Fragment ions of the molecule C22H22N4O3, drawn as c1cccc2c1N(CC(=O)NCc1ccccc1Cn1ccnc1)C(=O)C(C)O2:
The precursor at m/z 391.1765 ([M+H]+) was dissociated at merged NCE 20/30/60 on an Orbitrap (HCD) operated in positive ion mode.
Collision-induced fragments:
91.0540=4
93.0697=12
120.0442=37
120.0806=31
121.0647=6
131.0490=4
148.0755=100
176.0706=72
204.0656=39
323.1389=13
391.1759=23
